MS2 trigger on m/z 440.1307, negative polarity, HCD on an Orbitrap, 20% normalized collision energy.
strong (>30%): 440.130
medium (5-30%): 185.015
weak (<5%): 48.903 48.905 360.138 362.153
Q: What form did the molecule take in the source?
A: [M-H]-
Q: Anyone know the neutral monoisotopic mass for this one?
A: 441.1392
Q: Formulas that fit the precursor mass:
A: C20H26ClFN3O3P (-1.0 ppm), C13H23ClF2N9O2P (+2.5 ppm), C19H27N3O5S2 (-2.8 ppm), C14H26Cl2FN9S (-3.0 ppm), C25H25F2NS2 (-3.8 ppm); 113 CHNOPSFCl formulas within 5 ppm
Q: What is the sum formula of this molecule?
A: C19H27N3O5S2
Q: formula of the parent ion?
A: C19H26N3O5S2-
Q: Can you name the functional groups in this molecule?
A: tertiary amine, aniline nitrogen, sulfonamide, benzene ring
Q: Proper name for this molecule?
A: Dofetilide
Q: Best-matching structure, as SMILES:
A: c1cc(OCCN(C)CCc2ccc(NS(C)(=O)=O)cc2)ccc1NS(C)(=O)=O
